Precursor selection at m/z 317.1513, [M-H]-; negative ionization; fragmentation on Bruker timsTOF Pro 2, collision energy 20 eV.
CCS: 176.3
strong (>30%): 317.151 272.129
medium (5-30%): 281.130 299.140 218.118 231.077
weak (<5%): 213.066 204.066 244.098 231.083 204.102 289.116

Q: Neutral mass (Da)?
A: 318.1580
Q: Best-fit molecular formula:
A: C17H22N2O4
Q: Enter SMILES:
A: NC(=O)C1(O)CCN(C(=O)c2cccc(OC3CCCC3)c2)C1
Q: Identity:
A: 1-[3-(cyclopentyloxy)benzoyl]-3-hydroxypyrrolidine-3-carboxamide
